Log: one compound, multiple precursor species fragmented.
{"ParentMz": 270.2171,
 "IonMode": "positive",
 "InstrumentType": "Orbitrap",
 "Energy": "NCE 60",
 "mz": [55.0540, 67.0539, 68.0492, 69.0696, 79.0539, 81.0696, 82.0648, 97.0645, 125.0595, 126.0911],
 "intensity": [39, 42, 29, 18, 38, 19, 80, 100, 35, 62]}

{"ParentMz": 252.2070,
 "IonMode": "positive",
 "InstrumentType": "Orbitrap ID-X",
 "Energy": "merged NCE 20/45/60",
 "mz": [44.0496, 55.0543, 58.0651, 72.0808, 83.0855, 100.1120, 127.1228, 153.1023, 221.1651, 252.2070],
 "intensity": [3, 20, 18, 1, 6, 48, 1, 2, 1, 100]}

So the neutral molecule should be 269.2098 from 270.2171 as [M+H]+, 269.2103 from 252.2070 as [M+H-H2O]+.
{"formula": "C14H27N3O2", "fragments": "from the [M+H]+ precursor, 126.0911 C7H12NO+; 97.0645 C6H9O+; 82.0648 C5H8N+; 67.0539 C5H7+; 55.0540 C4H7+", "smiles": "CCC(N)(CC)CNC(=O)C12CNCC1CCOC2"}
